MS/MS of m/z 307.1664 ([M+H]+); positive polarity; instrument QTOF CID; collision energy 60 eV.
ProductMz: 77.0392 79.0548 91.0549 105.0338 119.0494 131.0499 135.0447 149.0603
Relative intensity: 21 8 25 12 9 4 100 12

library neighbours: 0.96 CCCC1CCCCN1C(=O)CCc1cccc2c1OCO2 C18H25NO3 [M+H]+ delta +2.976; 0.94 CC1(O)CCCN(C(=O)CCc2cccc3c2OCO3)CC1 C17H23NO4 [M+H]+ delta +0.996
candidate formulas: C16H22N2O4 (+3.8 ppm), C10H23N6O3P (+7.2 ppm), C13H26N2O4S (-7.2 ppm), C13H23F5O2 (-8.8 ppm); 26 CHNOPSFCl formulas within 10 ppm
formula: C16H22N2O4
precursor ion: C16H23N2O4+
rdbe: 7
groups: amide, benzene ring
smiles: CCN(C)C(=O)C(C)NC(=O)CCc1cccc2c1OCO2
